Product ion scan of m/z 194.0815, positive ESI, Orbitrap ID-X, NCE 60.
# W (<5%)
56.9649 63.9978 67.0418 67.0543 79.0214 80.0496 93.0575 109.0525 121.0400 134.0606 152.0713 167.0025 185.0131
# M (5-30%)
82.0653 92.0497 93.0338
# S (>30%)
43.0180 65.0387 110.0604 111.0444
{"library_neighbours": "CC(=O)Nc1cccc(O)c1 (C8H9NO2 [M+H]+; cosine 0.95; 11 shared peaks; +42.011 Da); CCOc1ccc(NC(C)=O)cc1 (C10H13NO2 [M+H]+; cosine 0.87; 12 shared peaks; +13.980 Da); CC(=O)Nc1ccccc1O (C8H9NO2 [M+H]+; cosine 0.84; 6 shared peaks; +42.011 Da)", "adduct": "[M+H]+", "neutral_mass": "193.0739", "formula": "C10H11NO3", "fragments": "110.0604 C6H8NO+, 93.0338 C6H5O+, 92.0497 C6H6N+, 65.0387 C5H5+, 43.0180 C2H3O+", "rdbe": "6", "class": "Phenol esters", "smiles": "CC(=O)Nc1ccc(OC(C)=O)cc1", "name": "Diacetamate"}
